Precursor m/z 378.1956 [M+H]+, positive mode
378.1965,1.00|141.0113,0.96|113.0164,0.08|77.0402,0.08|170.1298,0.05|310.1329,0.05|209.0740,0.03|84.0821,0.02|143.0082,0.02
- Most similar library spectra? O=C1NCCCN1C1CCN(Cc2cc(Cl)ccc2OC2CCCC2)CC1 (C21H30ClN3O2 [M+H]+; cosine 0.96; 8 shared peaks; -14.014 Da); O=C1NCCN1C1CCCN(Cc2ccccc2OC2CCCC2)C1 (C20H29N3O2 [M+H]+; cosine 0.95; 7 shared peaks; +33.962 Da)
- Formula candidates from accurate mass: C18H33ClNO3P (-0.9 ppm), C11H30ClFN7O2P (+3.2 ppm), C20H28ClN3O2 (+3.5 ppm), C14H28F4N3O2P (+7.4 ppm); 57 CHNOPSFCl formulas within 10 ppm
- What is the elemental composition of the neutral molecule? C20H28ClN3O2
- Fragmentation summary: 141.0113 C7H6ClO+, 113.0164 C6H6Cl+, 77.0402 C6H5+
- Unsaturation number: 8
- Library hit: 1-(1-{[5-chloro-2-(cyclopentyloxy)phenyl]methyl}piperidin-4-yl)imidazolidin-2-one
- Putative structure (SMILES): O=C1NCCN1C1CCN(Cc2cc(Cl)ccc2OC2CCCC2)CC1
- Which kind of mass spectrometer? Bruker timsTOF Pro 2
- Which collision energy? stepped 20/40/60 eV
- CCS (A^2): 191.2
